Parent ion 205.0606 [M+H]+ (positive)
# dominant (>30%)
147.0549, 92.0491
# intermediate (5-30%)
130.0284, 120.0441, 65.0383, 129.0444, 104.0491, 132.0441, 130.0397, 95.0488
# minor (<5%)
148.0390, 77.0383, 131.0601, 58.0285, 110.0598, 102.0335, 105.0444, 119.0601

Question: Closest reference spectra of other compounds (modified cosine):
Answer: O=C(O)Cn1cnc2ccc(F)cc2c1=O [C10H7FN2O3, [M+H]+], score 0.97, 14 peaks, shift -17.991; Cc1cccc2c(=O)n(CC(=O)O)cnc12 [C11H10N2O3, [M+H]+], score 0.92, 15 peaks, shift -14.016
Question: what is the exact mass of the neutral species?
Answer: 204.0535
Question: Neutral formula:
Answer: C10H8N2O3
Question: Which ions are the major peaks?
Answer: 147.0549 C8H7N2O+; 130.0284 C8H4NO+; 129.0444 C8H5N2+
Question: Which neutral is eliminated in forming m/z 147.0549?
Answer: C2H2O2
Question: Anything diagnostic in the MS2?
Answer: 77.0383 = phenyl
Question: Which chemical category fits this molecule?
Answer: Organoheterocyclic compounds > Diazanaphthalenes
Question: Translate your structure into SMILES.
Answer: O=C(O)Cn1cnc2ccccc2c1=O
Question: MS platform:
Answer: Orbitrap ID-X
Question: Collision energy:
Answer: 60% (normalized)
